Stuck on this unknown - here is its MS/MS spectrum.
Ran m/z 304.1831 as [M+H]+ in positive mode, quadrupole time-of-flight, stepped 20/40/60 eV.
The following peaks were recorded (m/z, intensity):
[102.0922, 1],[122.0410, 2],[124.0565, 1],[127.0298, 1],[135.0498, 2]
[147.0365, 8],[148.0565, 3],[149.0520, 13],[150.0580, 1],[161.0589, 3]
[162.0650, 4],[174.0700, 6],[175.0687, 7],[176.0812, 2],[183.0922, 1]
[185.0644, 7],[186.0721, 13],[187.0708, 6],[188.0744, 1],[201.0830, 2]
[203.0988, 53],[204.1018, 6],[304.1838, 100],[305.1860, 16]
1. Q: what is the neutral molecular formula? C17H22FN3O
2. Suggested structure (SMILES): CC1CN(C2CCN(c3cccc(F)c3C#N)CC2)CCO1
